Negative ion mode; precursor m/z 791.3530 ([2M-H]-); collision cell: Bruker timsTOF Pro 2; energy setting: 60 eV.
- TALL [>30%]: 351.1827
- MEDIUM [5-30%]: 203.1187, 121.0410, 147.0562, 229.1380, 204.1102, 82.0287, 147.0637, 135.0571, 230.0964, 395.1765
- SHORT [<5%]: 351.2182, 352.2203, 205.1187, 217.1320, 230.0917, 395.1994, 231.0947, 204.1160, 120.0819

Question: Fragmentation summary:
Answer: 351.1827 C20H23N4O2-, 203.1187 C12H15N2O-, 147.0562 C8H7N2O-, 121.0410 C6H5N2O-, 82.0287 C4H4NO-
Question: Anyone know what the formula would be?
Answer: C21H24N4O4
Question: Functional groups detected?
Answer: carboxylic acid, amide, tertiary amine, benzene ring, pyridine, piperazine
Question: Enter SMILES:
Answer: CCc1ccccc1NC(=O)CN1CCN(C(=O)c2ccc(C(=O)O)nc2)CC1
Question: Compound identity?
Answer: 5-(4-{[(2-ethylphenyl)carbamoyl]methyl}piperazine-1-carbonyl)pyridine-2-carboxylic acid
